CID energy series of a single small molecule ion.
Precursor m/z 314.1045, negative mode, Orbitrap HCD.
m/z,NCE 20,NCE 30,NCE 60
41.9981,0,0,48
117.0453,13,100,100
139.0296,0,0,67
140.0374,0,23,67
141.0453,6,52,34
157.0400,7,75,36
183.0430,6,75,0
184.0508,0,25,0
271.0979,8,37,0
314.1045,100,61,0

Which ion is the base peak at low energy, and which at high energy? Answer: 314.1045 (C18H12N5O-) and 117.0453 (C7H5N2-), respectively.
Q: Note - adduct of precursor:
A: [M-H]-
Q: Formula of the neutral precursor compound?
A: C18H13N5O
Q: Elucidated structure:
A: c1cc(-c2nc(Cn3cnc4ccccc43)no2)c2[nH]ccc2c1
